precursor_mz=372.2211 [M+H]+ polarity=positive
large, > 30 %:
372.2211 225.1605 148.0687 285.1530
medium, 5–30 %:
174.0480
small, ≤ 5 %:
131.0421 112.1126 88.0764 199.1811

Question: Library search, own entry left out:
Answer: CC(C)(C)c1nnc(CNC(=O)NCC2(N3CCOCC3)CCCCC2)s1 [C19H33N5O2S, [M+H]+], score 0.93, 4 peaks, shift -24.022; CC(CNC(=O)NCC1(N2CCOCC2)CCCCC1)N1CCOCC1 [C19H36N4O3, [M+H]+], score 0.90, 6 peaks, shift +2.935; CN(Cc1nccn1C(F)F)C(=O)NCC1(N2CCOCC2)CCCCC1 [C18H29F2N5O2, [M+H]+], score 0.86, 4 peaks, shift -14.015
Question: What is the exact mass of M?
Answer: 371.2133
Question: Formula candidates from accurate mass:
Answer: C18H31FN3O2P (+0.1 ppm), C17H27F2N5O2 (+1.5 ppm), C13H34N5O3PS (+4.9 ppm), C19H30FNO5 (+8.1 ppm), C22H27F2N3 (-9.4 ppm); 41 CHNOPSFCl formulas within 10 ppm
Question: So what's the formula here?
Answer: C17H27F2N5O2
Question: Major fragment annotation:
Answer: 285.1530 C13H19F2N4O+, 225.1605 C12H21N2O2+, 148.0687 C5H8F2N3+
Question: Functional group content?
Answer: tertiary amine, urea, morpholine, imidazole
Question: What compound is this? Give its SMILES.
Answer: O=C(NCc1nccn1C(F)F)NCC1(N2CCOCC2)CCCCC1
Question: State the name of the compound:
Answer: 3-{[1-(difluoromethyl)-1H-imidazol-2-yl]methyl}-1-{[1-(morpholin-4-yl)cyclohexyl]methyl}urea
Question: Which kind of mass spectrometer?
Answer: Bruker timsTOF Pro 2
Question: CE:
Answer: 20 eV
Question: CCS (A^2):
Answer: 182.3
